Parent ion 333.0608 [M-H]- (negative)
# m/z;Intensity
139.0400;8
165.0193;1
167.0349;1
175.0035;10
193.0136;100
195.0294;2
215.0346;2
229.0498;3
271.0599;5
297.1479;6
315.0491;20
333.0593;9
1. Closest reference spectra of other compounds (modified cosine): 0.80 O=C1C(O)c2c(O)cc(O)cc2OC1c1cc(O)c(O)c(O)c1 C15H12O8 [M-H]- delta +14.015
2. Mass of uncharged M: 334.0689
3. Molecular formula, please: C16H14O8
4. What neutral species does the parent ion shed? H2O (water) to 315.0491
5. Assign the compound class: Flavonoids / Flavans
6. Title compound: Cedrin
7. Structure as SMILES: Cc1c(O)cc2c(c1O)C(=O)C(O)C(c1cc(O)c(O)c(O)c1)O2
8. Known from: Cedrus deodara
9. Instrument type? Orbitrap ID-X
10. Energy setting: NCE 15%
